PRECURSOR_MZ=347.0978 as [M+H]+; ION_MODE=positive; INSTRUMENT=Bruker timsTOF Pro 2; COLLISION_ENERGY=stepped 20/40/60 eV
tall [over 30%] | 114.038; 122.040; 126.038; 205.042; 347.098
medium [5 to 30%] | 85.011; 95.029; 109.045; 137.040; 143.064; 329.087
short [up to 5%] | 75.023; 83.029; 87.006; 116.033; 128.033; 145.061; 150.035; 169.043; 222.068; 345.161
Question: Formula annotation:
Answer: C16H15FN4O2S
Question: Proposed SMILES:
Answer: Cc1nc(CCNC(=O)c2nn(-c3ccc(F)cc3)cc2O)cs1
Question: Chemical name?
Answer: 1-(4-fluorophenyl)-4-hydroxy-N-[2-(2-methyl-1,3-thiazol-4-yl)ethyl]-1H-pyrazole-3-carboxamide
